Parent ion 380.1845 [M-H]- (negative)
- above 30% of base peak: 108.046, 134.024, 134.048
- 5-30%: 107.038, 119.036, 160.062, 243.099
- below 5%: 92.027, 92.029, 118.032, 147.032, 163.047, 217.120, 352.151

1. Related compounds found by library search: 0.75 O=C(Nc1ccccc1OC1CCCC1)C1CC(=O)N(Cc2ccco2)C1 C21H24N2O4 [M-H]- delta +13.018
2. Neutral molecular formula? C19H23N7O2
3. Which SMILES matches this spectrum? CCOc1ccccc1NC(=O)CN1CCN(c2ccc3nncn3n2)CC1
4. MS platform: Bruker timsTOF Pro 2
5. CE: 40 eV
6. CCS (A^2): 200.4
